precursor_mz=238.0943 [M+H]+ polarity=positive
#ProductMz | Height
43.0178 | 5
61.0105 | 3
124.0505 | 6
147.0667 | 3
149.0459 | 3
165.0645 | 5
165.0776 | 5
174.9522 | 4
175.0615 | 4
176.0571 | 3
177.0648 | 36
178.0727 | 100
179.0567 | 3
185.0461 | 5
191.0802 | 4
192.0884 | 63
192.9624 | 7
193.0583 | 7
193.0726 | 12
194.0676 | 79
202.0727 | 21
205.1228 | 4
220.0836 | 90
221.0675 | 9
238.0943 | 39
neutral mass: 237.0862
formula: C9H11N5O3
fragments: 220.0836 C9H10N5O2+; 202.0727 C9H8N5O+; 194.0676 C7H8N5O2+; 192.0884 C8H10N5O+; 178.0727 C7H8N5O+
neutral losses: H2O (water) to 220.0836, H4O2 (two waters) to 202.0727
class: Pterins and derivatives
smiles: c1(C(O)C(C)O)cnc2[nH]c(N)nc(=O)c2n1
name: (1R,2S)-1-(4-hydroxy-2-imino-1H-pteridin-6-yl)propane-1,2-diol
instrument: Orbitrap ID-X
collision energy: 30% (normalized)
